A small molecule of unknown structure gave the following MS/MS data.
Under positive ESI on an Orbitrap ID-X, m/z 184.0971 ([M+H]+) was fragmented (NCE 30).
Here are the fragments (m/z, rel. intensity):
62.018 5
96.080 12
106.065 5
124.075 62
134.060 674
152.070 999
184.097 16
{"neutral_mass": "183.0895", "precursor_ion": "C9H14NO3+", "fragments": "152.070 C8H10NO2+; 134.060 C8H8NO+; 124.075 C7H10NO+", "neutral_losses": "CH4O (methanol) to 152.070", "formula": "C9H13NO3", "rdbe": "4", "class": "Organoheterocyclic compounds / Pyridines and derivatives", "np_class": "Alkaloids > Nicotinic acid alkaloids > Pyridine alkaloids", "groups": "alcohol; methoxy; pyridine", "smiles": "c1(COC)c(CO)cnc(C)c1O", "name": "Ginkgotoxin", "reported_from": "Ginkgo biloba"}
